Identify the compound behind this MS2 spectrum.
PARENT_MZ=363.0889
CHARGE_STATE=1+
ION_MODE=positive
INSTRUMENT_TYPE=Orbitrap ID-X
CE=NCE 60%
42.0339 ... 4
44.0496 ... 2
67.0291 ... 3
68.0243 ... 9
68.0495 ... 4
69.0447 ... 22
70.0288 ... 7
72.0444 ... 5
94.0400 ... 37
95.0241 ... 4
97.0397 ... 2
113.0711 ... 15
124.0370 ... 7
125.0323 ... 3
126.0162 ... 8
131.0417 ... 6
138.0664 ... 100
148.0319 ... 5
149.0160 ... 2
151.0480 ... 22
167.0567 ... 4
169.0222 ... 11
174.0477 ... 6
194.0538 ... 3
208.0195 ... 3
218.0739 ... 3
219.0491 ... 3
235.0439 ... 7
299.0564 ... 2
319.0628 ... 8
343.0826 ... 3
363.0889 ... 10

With [M+H]+ as the ion type, we get M = 363.0889 - 1.0073 = 362.0816.
Candidates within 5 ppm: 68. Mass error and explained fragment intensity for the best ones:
C10H13F2N8O3P 0.0 ppm, 100%
C11H13ClF2N8O2 -0.5 ppm, 97%
C11H12F6N4O3 +0.7 ppm, 100%
C14H12ClFN8O +2.7 ppm, 92%
C9H17F3N6O2S2 +2.7 ppm, 95%
Fragment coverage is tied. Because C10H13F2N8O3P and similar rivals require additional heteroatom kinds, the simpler C11H12F6N4O3 is chosen (+0.7 ppm; RDBE 5).
Interpreting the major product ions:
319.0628 C9H9F6N4O2+, loss of C2H4O
235.0439 C7H6F3N4O2+, loss of C4H7F3O
167.0567 C6H7N4O2+, loss of C5H6F6O
72.0444 C3H6NO+, loss of C8H7F6N3O2
70.0288 C3H4NO+, loss of C8H9F6N3O2
68.0495 C4H6N+, loss of C7H7F6N3O3
42.0339 C2H4N+, loss of C9H9F6N3O3
Spectrum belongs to 2-(4-morpholinyl)-4,6-bis(2,2,2-trifluoroethoxy)-1,3,5-triazine (C11H12F6N4O3); structure given as FC(F)(F)COc1nc(OCC(F)(F)F)nc(N2CCOCC2)n1.
